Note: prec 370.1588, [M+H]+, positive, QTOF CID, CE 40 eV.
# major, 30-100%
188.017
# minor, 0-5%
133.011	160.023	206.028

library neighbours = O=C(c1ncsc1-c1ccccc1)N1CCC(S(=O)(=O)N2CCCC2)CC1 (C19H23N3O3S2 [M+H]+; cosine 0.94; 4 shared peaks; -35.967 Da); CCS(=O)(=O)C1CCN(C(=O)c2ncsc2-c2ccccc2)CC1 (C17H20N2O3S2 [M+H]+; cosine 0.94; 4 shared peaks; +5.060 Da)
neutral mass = 369.1511
candidate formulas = C20H23N3O2S (+1.2 ppm), C25H20FNO (-3.7 ppm), C12H22ClF2N7O2 (+6.4 ppm); 76 CHNOPSFCl formulas within 10 ppm
formula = C20H23N3O2S
name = N-(cyclopropylmethyl)-1-(5-phenyl-1,3-thiazole-4-carbonyl)piperidine-3-carboxamide
smiles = O=C(NCC1CC1)C1CCCN(C(=O)c2ncsc2-c2ccccc2)C1
